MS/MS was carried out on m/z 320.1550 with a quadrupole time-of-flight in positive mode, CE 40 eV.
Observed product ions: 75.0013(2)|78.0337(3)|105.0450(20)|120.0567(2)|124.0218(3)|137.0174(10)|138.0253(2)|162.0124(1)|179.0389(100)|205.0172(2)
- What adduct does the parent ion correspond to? [M+H]+
- For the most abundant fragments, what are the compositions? 179.0389 C7H7N4S+
- Formula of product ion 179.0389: C7H7N4S+
- Name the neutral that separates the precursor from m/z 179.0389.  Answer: C8H15NO
- Formula: C15H21N5OS
- Predicted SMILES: CCC(CC)(CC)NC(=O)Nc1nnc(-c2ccccn2)s1
